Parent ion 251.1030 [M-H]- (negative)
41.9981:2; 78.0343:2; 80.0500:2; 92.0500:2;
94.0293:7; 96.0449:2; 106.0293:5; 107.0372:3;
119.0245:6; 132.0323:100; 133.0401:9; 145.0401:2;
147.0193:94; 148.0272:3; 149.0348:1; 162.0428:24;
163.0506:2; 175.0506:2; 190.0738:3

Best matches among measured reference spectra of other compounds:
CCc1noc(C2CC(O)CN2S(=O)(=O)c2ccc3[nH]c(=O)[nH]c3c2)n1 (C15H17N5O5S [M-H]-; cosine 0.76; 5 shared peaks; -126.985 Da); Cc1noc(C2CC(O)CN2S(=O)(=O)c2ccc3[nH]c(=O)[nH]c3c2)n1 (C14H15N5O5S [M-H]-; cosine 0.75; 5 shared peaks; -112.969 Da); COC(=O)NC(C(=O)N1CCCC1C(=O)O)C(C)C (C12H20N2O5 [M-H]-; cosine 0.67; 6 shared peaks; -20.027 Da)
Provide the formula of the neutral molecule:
C12H16N2O4
What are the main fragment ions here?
162.0428 C8H6N2O2-; 147.0193 C7H3N2O2-; 132.0323 C7H4N2O-
Class-specific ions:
41.9981 = cyanate
Tentative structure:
CCCN(CC(=O)O)C(=O)c1cccnc1OC
Which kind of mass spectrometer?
Orbitrap ID-X
CE:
NCE 60%
